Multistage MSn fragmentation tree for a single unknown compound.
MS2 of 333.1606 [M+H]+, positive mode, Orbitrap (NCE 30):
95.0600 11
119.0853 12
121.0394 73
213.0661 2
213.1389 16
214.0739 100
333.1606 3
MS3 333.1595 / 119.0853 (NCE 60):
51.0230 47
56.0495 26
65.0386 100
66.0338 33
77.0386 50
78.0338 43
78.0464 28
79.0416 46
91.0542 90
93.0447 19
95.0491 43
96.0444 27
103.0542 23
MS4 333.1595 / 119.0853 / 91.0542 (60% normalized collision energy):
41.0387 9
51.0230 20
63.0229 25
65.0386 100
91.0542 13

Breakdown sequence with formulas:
C21H21N2O2+, minus C12H10N2O2 gives C9H11+, minus C2H4 gives C7H7+
formula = C21H20N2O2
name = Ly93
smiles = CCc1ccccc1COc1ccccc1C(=O)Nc1cccnc1
